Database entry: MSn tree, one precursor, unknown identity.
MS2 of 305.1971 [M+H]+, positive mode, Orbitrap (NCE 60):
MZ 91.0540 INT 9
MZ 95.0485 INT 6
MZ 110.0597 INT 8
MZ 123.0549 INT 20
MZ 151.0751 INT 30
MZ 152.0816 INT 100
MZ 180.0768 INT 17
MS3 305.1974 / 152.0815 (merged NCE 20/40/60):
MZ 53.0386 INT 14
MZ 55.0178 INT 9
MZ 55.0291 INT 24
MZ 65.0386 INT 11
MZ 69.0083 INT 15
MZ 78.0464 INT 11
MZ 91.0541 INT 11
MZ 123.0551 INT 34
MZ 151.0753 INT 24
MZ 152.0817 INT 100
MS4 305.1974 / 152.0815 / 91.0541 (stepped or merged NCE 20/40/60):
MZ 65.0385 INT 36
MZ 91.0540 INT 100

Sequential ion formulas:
C16H25N4O2+, minus C9H15NO gives C7H10N3O+, minus H3N3O gives C7H7+
formula: C16H24N4O2
smiles: CCc1cc(=O)n(CC(=O)NCCC2=CCCCC2)c(N)n1
